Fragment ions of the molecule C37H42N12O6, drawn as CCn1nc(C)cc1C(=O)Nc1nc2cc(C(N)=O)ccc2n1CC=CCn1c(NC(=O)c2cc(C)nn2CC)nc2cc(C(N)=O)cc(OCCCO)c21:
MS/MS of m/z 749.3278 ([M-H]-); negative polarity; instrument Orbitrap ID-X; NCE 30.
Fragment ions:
strong (>30%): 311.1251 385.1616
medium (5-30%): 363.1552 437.1931
weak (<5%): 201.0420 275.0770
